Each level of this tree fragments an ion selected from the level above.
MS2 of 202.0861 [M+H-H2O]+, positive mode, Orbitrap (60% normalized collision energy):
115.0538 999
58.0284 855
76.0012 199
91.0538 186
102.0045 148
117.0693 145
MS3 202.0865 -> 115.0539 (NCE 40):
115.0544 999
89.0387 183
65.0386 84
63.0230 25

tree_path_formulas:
C12H12NO2+ -(C3H5NO2)-> C9H7+
1. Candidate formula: C12H13NO3
2. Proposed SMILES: c1ccccc1C1C(C(=O)O)CC(=O)N1C
